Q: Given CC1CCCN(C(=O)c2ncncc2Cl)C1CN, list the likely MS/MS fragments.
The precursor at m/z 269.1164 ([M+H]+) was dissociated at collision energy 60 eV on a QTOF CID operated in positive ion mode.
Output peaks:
<peaks>
(67.054, 17)
(69.070, 4)
(70.065, 18)
(77.039, 5)
(79.055, 6)
(82.065, 10)
(84.081, 4)
(85.979, 100)
(93.069, 5)
(95.086, 7)
(96.081, 13)
(98.097, 39)
(110.097, 4)
(112.113, 8)
(112.990, 98)
(115.006, 10)
</peaks>
Ion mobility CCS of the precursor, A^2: 161.5
